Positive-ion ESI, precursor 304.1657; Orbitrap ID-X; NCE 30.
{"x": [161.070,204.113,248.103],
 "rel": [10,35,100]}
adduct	[M+H]+
neutral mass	303.1583
formula	C16H21N3O3
neutral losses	C4H8 (butene) to 248.103; C5H8O2 (a Boc group, as isobutene + CO2) to 204.113
smiles	CC(C)(C)OC(=O)N1CCC2(CC1)C(=O)Nc1ncccc12
